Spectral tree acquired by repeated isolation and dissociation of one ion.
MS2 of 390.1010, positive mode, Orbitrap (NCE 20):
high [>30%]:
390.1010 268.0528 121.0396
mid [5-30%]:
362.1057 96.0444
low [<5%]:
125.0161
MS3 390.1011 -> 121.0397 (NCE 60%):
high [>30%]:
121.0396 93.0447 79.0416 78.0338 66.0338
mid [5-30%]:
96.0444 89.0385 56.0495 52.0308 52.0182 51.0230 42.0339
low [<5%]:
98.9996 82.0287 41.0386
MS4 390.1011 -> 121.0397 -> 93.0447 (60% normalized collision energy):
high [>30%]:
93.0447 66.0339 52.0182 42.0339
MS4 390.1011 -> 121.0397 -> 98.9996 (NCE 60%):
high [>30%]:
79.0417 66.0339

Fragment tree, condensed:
C22H17ClN3O2+ -(C16H12ClNO)-> C6H5N2O+ -(CO)-> C5H5N2+
1. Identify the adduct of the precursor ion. [M+H]+
2. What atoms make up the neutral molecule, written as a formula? C22H16ClN3O2
3. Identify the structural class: N-alkylindoles
4. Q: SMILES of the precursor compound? O=C(Nc1ccncc1)C(=O)c1cn(Cc2ccc(Cl)cc2)c2ccccc12
5. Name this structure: Indibulin
